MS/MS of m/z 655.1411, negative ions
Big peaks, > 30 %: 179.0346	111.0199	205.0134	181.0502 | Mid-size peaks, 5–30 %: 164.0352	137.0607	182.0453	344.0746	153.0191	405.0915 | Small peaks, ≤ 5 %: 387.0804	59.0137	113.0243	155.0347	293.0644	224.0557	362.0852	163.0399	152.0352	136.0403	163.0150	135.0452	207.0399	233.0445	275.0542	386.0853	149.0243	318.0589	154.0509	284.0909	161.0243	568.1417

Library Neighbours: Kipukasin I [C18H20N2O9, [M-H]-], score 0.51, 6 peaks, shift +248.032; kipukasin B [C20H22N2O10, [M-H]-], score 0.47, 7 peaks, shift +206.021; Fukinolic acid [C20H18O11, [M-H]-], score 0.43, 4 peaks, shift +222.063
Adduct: [M-H]-
Formula: C30H28N2O15
Fragments: 205.0134 C10H5O5-; 182.0453 C8H8NO4-; 181.0502 C9H9O4-; 179.0346 C9H7O4-; 153.0191 C7H5O4-; 137.0607 C8H9O2-; 111.0199 C4H3N2O2-; 59.0137 C2H3O2-
Smiles: C=C(Oc1cc(C(=O)OCC2OC(n3ccc(=O)[nH]c3=O)C(OC(C)=O)C2OC(=O)c2c(C)cc(O)cc2OC)ccc1O)C(=O)O
Instrument: Orbitrap ID-X
Collision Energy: NCE 30
